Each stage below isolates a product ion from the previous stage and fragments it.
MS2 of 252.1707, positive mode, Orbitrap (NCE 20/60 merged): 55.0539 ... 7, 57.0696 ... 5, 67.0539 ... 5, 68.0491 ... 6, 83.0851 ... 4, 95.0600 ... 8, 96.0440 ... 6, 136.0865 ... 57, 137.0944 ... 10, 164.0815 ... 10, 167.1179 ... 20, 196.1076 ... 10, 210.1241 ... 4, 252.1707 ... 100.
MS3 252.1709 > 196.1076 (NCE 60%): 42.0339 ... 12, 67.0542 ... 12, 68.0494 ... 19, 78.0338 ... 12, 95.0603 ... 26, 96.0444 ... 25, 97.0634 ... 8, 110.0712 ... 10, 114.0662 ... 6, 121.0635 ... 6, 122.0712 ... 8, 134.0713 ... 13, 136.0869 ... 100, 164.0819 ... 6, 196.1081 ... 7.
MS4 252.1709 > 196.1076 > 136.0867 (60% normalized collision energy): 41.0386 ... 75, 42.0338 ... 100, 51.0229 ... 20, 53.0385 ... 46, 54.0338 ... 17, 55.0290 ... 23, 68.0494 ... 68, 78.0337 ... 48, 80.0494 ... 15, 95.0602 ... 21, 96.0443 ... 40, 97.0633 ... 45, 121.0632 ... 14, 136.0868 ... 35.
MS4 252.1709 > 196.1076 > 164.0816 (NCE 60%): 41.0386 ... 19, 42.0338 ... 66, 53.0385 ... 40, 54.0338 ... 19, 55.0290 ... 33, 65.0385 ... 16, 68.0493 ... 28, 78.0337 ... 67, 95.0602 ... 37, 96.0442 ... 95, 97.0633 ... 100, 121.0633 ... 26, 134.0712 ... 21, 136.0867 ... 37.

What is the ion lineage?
C13H22N3O2+ -(C4H8)-> C9H14N3O2+ -(C2H4O2)-> C7H10N3+
C13H22N3O2+ -(C4H8)-> C9H14N3O2+ -(CH4O)-> C8H10N3O+
Q: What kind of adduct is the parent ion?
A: [M+H]+
Q: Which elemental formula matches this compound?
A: C13H21N3O2
Q: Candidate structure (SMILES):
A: COC(=O)C1CCc2nnc(CC(C)(C)C)n2C1
